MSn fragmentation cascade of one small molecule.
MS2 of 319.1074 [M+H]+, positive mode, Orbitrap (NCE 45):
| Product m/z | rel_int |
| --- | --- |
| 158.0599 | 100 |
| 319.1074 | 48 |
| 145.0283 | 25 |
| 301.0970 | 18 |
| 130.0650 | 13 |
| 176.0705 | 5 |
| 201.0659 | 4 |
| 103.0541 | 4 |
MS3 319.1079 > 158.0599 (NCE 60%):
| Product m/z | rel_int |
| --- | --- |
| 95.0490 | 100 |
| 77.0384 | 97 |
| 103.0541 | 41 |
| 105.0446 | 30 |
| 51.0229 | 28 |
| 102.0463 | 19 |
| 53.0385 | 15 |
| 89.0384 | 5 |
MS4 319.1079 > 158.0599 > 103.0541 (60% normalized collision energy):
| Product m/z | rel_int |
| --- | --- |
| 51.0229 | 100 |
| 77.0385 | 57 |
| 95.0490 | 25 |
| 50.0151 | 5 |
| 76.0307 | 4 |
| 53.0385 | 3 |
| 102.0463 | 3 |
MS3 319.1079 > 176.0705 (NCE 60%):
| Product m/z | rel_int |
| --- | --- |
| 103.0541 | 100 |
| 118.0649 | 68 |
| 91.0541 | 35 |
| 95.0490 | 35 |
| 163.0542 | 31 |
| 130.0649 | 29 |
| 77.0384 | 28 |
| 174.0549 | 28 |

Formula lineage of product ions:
C19H15N2O3+ -(C9H7NO2)-> C10H8NO+ -(C2HNO)-> C8H7+
C19H15N2O3+ -(C9H5NO)-> C10H10NO2+
formula	C19H14N2O3
smiles	c1cccc2oc(C(=O)NCc3cncc(-c4ccoc4)c3)cc12
